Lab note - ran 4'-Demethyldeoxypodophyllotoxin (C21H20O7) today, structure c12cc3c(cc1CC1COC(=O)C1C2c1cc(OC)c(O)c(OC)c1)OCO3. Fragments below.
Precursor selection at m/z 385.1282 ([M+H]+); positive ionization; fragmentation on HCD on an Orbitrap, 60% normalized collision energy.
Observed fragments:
5-30%: 173.060, 128.062, 185.059, 115.054, 143.049
above 30% of base peak: 129.069, 157.064
